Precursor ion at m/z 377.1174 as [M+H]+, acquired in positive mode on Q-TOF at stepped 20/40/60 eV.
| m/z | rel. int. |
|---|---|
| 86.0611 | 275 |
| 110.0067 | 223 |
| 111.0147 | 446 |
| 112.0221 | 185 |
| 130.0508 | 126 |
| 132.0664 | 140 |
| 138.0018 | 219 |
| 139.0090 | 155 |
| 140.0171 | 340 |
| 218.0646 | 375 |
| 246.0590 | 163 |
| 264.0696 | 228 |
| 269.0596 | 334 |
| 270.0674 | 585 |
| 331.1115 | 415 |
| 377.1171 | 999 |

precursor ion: C18H21N2O5S+
fragments: 331.1115 C17H19N2O3S+, 270.0674 C11H14N2O4S+, 269.0596 C11H13N2O4S+, 218.0646 C12H12NOS+, 140.0171 C6H6NOS+, 111.0147 C5H5NS+, 110.0067 C5H4NS+, 86.0611 C4H8NO+
formula: C18H20N2O5S
groups: carboxylic acid, amide, benzene ring, morpholine, thiazole
smiles: Cc1ccc(OCc2nc(CC(=O)N3CCOCC3C(=O)O)cs2)cc1
